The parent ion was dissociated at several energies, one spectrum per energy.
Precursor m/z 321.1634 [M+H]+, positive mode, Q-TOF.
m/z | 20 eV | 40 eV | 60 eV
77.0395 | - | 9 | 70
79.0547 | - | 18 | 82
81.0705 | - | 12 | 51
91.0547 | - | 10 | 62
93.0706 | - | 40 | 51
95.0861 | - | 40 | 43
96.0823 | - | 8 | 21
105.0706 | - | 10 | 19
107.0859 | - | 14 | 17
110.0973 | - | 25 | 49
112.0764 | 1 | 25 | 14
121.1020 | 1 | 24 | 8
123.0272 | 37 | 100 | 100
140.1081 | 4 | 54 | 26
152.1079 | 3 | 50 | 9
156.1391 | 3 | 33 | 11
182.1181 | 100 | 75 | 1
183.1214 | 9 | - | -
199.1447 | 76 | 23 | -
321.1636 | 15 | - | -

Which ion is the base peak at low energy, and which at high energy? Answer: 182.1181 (C10H16NO2+) and 123.0272 (C7H7S+), respectively.
{"fragments": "199.1447 C10H19N2O2+, 182.1181 C10H16NO2+, 156.1391 C9H18NO+, 152.1079 C9H14NO+, 140.1081 C8H14NO+, 123.0272 C7H7S+, 121.1020 C9H13+, 112.0764 C6H10NO+", "formula": "C17H24N2O2S", "smiles": "C(=O)(NC1CC1c1ccsc1)N1CCC2(CCOCC2)CC1", "name": "rac-N-[(1R,2S)-2-(thiophen-3-yl)cyclopropyl]-3-oxa-9-azaspiro[5.5]undecane-9-carboxamide"}
